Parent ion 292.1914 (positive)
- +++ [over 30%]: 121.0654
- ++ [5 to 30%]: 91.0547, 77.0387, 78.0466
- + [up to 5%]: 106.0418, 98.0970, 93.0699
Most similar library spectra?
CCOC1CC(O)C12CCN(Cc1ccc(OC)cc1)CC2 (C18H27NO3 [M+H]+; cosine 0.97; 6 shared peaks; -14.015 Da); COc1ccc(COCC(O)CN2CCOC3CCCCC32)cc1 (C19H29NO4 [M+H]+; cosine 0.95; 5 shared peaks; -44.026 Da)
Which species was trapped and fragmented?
[M+H]+
Which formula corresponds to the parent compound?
C17H25NO3
Translate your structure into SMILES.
COc1ccc(CC(C)C(=O)N2CCC(O)CC2C)cc1
Which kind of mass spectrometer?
Bruker timsTOF Pro 2
Collision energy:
60 eV
Collision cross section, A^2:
168.1
